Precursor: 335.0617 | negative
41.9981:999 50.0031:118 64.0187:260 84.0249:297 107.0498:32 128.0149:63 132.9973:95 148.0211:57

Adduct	[M+Cl]-
Candidate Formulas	C13H14F2N2O4 (+0.5 ppm), C8H20N4O4S2 (-1.0 ppm), C11H16F4N2OS (+1.2 ppm), C14H15F3N2S (+5.0 ppm); 25 CHNOPSFCl formulas within 5 ppm
Formula	C13H14F2N2O4
Groups	amide; alcohol; carbamate; benzene ring
Smiles	NC(=O)C(F)(F)C1(O)CN(C(=O)OCc2ccccc2)C1
Instrument	Orbitrap ID-X
Collision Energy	NCE 60%
